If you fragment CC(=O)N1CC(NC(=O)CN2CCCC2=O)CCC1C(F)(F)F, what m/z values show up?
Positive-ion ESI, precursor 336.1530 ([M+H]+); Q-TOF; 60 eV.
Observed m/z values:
69.035 25 C4H5O+
70.066 136 C4H8N+
85.046 21
98.061 999 C5H8NO+
124.037 28 C4H5F3N+
132.063 31 C6H8F2N+
152.069 260 C6H9F3N+
